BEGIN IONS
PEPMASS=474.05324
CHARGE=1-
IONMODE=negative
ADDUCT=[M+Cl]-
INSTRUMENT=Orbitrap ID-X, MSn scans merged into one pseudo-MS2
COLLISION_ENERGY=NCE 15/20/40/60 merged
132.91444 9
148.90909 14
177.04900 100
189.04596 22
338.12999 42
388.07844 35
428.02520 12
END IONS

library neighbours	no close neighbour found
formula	C19H19F2N3O3S2
fragments	388.07844 C18H18N3O3S2-; 177.04900 C9H9N2S-
groups	amide; sulfone; benzene ring; thiophene; pyrazole
smiles	Cc1nn(CCNC(=O)c2ccccc2S(=O)(=O)C(F)F)c(C)c1-c1ccsc1
